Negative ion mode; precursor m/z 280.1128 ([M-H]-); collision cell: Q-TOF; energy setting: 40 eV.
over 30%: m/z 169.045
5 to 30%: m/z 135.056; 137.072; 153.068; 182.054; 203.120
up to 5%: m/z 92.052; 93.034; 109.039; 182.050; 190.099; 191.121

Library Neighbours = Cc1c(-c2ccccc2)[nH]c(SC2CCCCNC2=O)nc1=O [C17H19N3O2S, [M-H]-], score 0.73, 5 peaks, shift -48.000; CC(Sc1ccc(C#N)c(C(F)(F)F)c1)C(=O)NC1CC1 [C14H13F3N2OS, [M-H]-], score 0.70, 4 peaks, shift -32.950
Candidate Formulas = C13H19N3O2S (+1.0 ppm), C21H15N (-1.3 ppm), C10H17F6NO (-4.8 ppm), C9H19N3O7 (-7.9 ppm), C10H21Cl2N5 (+9.5 ppm); 22 CHNOPSFCl formulas within 10 ppm
Formula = C13H19N3O2S
Groups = lactam, thioether, pyrimidine
Smiles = C1(Sc2nc(O)cc(CCC)n2)CCCCNC1=O
Name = 3-[(4-hydroxy-6-propylpyrimidin-2-yl)sulfanyl]azepan-2-one
